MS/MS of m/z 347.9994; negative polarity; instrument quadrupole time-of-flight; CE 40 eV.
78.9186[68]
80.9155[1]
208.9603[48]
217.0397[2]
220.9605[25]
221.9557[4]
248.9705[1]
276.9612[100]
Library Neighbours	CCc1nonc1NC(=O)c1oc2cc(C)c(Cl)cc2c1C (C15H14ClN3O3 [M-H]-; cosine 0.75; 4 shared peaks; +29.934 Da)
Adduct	[M-H]-
Formula	C14H12BrN3O3
Fragments	221.9557 C9H5BrNO-; 220.9605 C10H6BrO-; 208.9603 C9H6BrO-; 78.9186 Br-
Diagnostic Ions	78.9186 = bromide
Smiles	CCc1nonc1NC(=O)c1oc2ccc(Br)cc2c1C
